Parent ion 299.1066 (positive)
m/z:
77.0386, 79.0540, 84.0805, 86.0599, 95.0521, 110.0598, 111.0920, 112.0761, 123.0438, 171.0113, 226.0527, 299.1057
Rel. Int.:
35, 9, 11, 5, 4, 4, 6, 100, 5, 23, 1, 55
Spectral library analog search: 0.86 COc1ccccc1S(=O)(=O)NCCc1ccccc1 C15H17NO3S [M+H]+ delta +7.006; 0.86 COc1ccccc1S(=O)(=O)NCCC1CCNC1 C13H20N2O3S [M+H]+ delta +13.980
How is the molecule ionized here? [M+H]+
Possible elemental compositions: C13H15F5O2 (+0.3 ppm), C13H18N2O4S (+2.0 ppm), C8H13F3N6O3 (-2.7 ppm), C8H19ClN6O2S (+4.9 ppm), C11H15FN6OS (-6.3 ppm); 43 CHNOPSFCl formulas within 10 ppm
Top-ranked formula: C13H18N2O4S
Ion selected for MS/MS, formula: C13H19N2O4S+
Assigned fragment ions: 171.0113 C7H7O3S+; 112.0761 C6H10NO+; 84.0805 C5H10N+; 79.0540 C6H7+; 77.0386 C6H5+
Name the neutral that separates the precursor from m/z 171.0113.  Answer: C6H12N2O
Diagnostic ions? 84.0805 = tetrahydropyridinium (piperidine type), 77.0386 = phenyl
Which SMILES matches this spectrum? c1cccc(S(=O)(=O)NC2CCN(C)C(=O)C2)c1OC
Instrument: Bruker timsTOF Pro 2
Energy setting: stepped 20/40/60 eV
Collision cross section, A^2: 163.4
